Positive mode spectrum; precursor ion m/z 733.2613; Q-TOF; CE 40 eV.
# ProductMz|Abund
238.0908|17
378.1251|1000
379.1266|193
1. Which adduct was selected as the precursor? [2M+Na]+
2. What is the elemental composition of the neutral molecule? C19H21N3O2S
